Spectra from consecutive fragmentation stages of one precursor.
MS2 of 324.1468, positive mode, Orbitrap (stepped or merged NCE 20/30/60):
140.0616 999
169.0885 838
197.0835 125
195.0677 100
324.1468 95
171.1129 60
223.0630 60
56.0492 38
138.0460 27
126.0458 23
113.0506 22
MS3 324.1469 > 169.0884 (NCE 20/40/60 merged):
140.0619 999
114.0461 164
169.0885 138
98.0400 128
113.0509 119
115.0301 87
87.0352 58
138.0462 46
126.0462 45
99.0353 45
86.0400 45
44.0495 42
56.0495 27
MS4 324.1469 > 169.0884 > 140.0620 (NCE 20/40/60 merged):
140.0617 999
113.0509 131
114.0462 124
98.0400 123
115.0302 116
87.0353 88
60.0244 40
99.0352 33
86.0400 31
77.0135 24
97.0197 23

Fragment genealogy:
C14H19FN5O3+ -(C7H9NO3)-> C7H10FN4+ -(CH3N)-> C6H7FN3+
Question: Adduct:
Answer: [M+H]+
Question: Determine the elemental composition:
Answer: C14H18FN5O3
Question: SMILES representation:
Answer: O=C(NC1CCOCC1)N1CCN(c2ncc(F)cn2)C(=O)C1
Question: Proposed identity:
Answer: 4-(5-Fluoropyrimidin-2-yl)-N-(oxan-4-yl)-3-oxopiperazine-1-carboxamide
